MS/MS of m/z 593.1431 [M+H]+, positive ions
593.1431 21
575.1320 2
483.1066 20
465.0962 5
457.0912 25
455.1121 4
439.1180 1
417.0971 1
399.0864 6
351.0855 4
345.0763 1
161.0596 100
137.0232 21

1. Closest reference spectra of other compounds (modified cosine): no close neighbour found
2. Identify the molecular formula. C34H24O10
3. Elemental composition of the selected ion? C34H25O10+
4. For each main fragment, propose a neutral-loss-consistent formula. 483.1066 C28H19O8+, 465.0962 C28H17O7+, 457.0912 C26H17O8+, 455.1121 C27H19O7+, 399.0864 C24H15O6+, 351.0855 C20H15O6+, 161.0596 C10H9O2+, 137.0232 C7H5O3+
5. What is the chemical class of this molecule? Phenylpropanoids and polyketides > 2-arylbenzofuran flavonoids
6. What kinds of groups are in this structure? ketone, phenol, benzene ring, furan, epoxide
7. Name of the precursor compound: Mulberrofuran q
8. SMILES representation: CC12CC(c3ccc(O)cc3O1)C13OC1(c1ccc(O)cc1O)Oc1cc(-c4cc5ccc(O)cc5o4)cc(O)c1C3C2=O
9. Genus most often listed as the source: Morus
10. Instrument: Orbitrap ID-X
11. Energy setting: NCE 20
